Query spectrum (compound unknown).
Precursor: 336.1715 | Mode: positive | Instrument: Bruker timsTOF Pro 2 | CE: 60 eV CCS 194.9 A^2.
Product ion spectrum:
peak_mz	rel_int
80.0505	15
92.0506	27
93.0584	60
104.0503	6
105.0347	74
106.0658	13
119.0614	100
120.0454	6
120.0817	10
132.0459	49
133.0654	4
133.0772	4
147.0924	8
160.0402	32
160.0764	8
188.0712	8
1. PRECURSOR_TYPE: [M+H]+
2. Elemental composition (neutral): C20H21N3O2
3. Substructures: amide; benzene ring; pyridine; indole
4. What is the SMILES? CCOc1ccc2cc(C(=O)N(Cc3ccncc3)C3CC3)[nH]c2c1
